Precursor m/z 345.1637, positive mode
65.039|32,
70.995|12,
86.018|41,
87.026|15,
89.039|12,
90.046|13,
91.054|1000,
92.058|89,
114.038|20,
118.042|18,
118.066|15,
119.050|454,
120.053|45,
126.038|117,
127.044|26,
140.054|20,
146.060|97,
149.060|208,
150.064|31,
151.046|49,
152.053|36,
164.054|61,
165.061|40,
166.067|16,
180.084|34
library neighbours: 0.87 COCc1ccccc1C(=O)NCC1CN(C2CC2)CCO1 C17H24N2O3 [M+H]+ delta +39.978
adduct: [M+H]+
neutral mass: 344.1558
candidate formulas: C19H24N2O2S (+1.7 ppm), C9H22F2N8O2S (+2.8 ppm), C13H26F2N2O4S (-5.0 ppm), C19H21FN2O3 (+8.1 ppm); 63 CHNOPSFCl formulas within 10 ppm
formula: C19H24N2O2S
fragments: 149.060 C9H9O2+, 119.050 C8H7O+, 91.054 C7H7+
rdbe: 9
smiles: COCc1ccccc1C(=O)N1CCCC(c2nc(C)c(C)s2)C1
instrument: Bruker timsTOF Pro 2
collision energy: 60 eV
ccs: 172.3
